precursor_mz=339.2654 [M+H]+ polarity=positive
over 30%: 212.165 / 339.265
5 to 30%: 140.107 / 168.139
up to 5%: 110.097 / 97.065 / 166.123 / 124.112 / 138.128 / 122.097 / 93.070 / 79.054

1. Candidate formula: C19H34N2O3
2. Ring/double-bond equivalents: 4
3. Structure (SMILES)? CCOC1CC(O)C12CCN(C(C)C(=O)N1CCCCCC1)CC2
4. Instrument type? Bruker timsTOF Pro 2
5. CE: 20/40/60 eV combined
6. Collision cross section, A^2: 186.8
